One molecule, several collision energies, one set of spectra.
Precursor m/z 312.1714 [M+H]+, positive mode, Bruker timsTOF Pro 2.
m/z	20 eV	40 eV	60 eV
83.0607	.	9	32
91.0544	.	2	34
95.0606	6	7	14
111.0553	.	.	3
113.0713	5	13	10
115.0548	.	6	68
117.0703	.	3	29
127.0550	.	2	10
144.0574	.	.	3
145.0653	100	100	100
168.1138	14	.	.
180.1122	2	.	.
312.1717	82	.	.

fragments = 168.1138 C8H14N3O+, 145.0653 C10H9O+, 127.0550 C10H7+, 117.0703 C9H9+, 115.0548 C9H7+, 113.0713 C5H9N2O+, 95.0606 C5H7N2+, 91.0544 C7H7+
formula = C18H21N3O2
smiles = Cc1oc2ccccc2c1CNC1CCOC1c1ccnn1C
